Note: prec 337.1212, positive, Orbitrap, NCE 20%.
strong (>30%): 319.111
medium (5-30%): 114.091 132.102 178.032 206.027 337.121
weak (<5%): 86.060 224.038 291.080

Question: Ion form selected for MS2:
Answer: [M+H]+
Question: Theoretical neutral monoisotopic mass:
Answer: 336.1144
Question: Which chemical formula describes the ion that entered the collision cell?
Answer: C16H21N2O4S+
Question: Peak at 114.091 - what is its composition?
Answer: C6H12NO+
Question: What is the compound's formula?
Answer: C16H20N2O4S
Question: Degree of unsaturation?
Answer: 8
Question: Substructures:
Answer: amide; alcohol; morpholine; furan; thiazole
Question: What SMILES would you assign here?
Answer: Cc1ccc(-c2nc(CC(=O)N3CCOCC3CCO)cs2)o1
